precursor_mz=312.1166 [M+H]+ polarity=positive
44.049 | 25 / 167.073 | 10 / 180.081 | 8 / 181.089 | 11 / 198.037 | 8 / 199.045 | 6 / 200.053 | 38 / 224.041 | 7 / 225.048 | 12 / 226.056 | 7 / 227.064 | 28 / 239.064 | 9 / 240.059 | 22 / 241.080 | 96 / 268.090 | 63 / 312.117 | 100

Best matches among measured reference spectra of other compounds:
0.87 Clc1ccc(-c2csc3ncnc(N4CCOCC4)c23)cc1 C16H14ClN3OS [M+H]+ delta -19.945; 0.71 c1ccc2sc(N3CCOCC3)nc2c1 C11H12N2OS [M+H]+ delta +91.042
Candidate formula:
C17H17N3OS
Assign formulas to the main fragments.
268.090 C15H14N3S+; 240.059 C13H10N3S+; 239.064 C14H11N2S+; 227.064 C13H11N2S+; 226.056 C13H10N2S+; 225.048 C13H9N2S+; 224.041 C13H8N2S+; 44.049 C2H6N+
Functional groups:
benzene ring, morpholine, thiophene, pyrimidine
Output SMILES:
Cc1sc2ncnc(N3CCOCC3)c2c1-c1ccccc1
Common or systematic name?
4-{6-methyl-5-phenylthieno[2,3-d]pyrimidin-4-yl}morpholine
MS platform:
Orbitrap ID-X
Which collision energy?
60% (normalized)
